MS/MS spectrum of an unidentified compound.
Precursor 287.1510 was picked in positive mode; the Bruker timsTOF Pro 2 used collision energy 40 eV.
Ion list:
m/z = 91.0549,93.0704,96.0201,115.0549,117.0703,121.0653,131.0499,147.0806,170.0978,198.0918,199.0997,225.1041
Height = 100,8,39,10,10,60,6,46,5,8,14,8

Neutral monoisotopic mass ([M+H]+): 287.1510 - 1.0073 = 286.1437 Da
Formula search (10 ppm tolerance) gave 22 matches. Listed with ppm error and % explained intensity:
C12H19FN4O3 -1.4 ppm, 93%
C15H18N4O2 +2.6 ppm, 100%
C13H23N2O3P -3.2 ppm, 91%
C10H19ClN8 +5.6 ppm, 93%
C8H15FN10O +8.0 ppm, 100%
Result: C15H18N4O2 (+2.6 ppm, RDBE 9). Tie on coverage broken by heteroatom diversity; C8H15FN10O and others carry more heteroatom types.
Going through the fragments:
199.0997 C11H11N4+, loss of C4H8O2
147.0806 C10H11O+, loss of C5H8N4O
121.0653 C8H9O+, loss of C7H10N4O
117.0703 C9H9+, loss of C6H10N4O2
115.0549 C9H7+, loss of C6H12N4O2
96.0201 C3H2N3O+, loss of C12H17NO
91.0549 C7H7+, loss of C8H12N4O2; benzyl/tropylium
Conclusion: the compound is COc1ccccc1CC1CCCN1C(=O)c1c[nH]nn1, formula C15H18N4O2.
